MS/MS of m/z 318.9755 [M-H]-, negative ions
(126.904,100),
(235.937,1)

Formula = C10H10FIN2O
Rdbe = 6
Groups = urea, benzene ring, aryl fluoride
Name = 1-Cyclopropyl-3-(2-fluoro-4-iodophenyl)urea
Smiles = O=C(Nc1ccc(I)cc1F)NC1CC1
Instrument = Orbitrap ID-X
Collision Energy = NCE 60
